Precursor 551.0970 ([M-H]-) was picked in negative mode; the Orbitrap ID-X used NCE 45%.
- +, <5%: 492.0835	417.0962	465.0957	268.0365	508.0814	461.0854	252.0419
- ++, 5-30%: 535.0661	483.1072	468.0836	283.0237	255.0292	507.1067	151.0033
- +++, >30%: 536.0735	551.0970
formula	C31H20O10
groups	phenol; methoxy; benzene ring
smiles	COc1ccc(-c2cc(=O)c3c(O)cc(O)cc3o2)cc1Oc1ccc(-c2cc(=O)c3c(O)cc(O)cc3o2)cc1
name	4'-O-Methylochnaflavone
main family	Ochnaceae
